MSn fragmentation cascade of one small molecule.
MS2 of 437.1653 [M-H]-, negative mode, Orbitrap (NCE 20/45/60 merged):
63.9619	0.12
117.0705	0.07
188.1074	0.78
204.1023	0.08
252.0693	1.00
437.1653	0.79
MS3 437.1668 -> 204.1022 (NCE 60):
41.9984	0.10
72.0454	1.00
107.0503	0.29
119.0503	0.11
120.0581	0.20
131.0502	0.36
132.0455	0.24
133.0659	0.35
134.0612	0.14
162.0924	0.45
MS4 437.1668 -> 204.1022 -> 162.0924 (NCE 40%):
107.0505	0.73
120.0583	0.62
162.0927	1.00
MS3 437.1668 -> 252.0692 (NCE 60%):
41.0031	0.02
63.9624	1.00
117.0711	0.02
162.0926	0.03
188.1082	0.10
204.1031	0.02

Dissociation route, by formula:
C23H25N4O3S- -(C11H11N3)-> C12H14NO3S-
{"formula": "C23H26N4O3S", "smiles": "C(C)(=O)N1CCc2ccc(S(=O)(=O)Nc3cc(-c4cc(C)cc(C)c4)[nH]n3)cc2CC1"}
